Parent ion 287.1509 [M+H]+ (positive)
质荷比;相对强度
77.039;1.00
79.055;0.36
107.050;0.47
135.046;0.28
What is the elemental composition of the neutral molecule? C15H18N4O2. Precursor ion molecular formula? C15H19N4O2+. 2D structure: Cc1nc(C2CCN(C(=O)c3ccc(C)c(O)c3)C2)n[nH]1. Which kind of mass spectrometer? Bruker timsTOF Pro 2. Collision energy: 60 eV. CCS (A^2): 169.7.
